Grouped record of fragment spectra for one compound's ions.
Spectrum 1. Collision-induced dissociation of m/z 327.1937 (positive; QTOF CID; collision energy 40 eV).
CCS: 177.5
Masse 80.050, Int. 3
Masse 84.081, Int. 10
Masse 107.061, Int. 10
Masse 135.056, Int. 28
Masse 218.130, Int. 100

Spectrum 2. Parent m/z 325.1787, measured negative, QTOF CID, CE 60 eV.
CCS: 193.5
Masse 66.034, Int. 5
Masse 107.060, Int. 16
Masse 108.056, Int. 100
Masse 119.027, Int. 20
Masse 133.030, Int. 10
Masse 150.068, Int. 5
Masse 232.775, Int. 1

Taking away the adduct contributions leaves 326.1864 from 327.1937 as [M+H]+; 326.1860 from 325.1787 as [M-H]-.
1. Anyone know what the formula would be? C17H22N6O
2. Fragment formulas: from the [M+H]+ precursor, 218.130 C12H16N3O+, 135.056 C7H7N2O+, 107.061 C6H7N2+, 84.081 C5H10N+, 80.050 C5H6N+
3. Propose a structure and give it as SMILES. O=C(c1c[nH]nc1C1CC1)N1CCCC1Cn1cc(C2CC2)nn1
